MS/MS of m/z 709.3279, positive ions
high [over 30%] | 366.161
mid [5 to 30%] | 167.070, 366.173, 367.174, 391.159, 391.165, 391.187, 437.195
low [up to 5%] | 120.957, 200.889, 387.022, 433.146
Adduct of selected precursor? [2M+Na]+. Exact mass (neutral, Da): 343.1696. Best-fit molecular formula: C19H22FN3O2. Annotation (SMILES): CC(C)c1noc(C23CCCC2CN(C(=O)c2ccc(F)cc2)C3)n1. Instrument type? Bruker timsTOF Pro 2. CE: 60 eV. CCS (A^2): 264.0.
